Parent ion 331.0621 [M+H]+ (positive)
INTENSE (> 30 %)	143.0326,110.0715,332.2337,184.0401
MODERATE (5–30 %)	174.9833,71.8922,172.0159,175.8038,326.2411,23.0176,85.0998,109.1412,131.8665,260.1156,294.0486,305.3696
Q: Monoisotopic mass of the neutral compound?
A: 330.0538
Q: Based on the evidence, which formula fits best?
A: C14H16Cl2N2O3
Q: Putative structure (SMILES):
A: c1(Cl)cc(NC(C)=O)cc(Cl)c1NC(=O)COCC1CC1
Q: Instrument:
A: Bruker timsTOF Pro 2
Q: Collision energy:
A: 40 eV
Q: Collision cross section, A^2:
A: 190.2
